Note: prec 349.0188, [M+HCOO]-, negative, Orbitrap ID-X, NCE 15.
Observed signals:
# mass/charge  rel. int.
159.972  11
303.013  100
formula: C12H14Cl2N2OS
groups: aniline nitrogen, benzene ring, aryl chloride
name: N-(3,4-dichlorophenyl)-N'-(tetrahydro-2-furanylmethyl)thiourea
smiles: S=C(NCC1CCCO1)Nc1ccc(Cl)c(Cl)c1
